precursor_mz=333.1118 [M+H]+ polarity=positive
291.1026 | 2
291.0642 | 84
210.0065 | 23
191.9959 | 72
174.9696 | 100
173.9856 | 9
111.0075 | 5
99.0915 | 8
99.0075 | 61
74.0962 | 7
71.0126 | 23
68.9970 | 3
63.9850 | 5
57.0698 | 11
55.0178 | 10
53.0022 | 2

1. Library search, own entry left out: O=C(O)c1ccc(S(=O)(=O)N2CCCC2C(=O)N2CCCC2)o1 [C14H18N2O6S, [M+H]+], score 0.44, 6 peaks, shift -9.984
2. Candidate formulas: C13H20N2O6S (+1.0 ppm), C16H17ClN4O2 (+1.6 ppm), C14H16N6O2S (-3.1 ppm), C11H25O7PS (-4.0 ppm); 41 CHNOPSFCl formulas within 5 ppm
3. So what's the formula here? C13H20N2O6S
4. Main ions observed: 291.0642 C10H15N2O6S+; 191.9959 C5H6NO5S+; 174.9696 C5H3O5S+; 71.0126 C3H3O2+; 57.0698 C4H9+
5. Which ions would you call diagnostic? 57.0698 = butyl cation
6. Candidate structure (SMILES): CCCCNC(=O)NS(=O)(=O)c1ccc(C(=O)OC(C)C)o1
7. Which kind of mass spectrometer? Orbitrap ID-X, MSn scans merged into one pseudo-MS2
8. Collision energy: merged NCE 15/20/40/60
